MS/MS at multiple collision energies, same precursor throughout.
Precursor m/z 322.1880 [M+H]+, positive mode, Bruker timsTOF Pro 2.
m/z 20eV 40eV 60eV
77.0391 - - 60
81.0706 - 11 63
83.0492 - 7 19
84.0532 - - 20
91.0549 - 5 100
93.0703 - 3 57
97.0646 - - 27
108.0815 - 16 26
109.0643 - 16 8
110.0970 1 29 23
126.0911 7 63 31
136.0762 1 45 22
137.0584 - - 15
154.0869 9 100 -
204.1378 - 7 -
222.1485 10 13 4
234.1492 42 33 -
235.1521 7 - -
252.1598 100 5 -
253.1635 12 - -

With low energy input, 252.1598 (C14H22NO3+) is the prominent product ion; with high energy input, 91.0549 (C7H7+) is.
Fragments	252.1598 C14H22NO3+, 234.1492 C14H20NO2+, 222.1485 C13H20NO2+, 154.0869 C8H12NO2+, 137.0584 C8H9O2+, 136.0762 C8H10NO+, 126.0911 C7H12NO+, 110.0970 C7H12N+
Formula	C15H23N5O3
Smiles	C12C(O)CCC1CCN2C(=O)CC1(n2cnnn2)CCOCC1
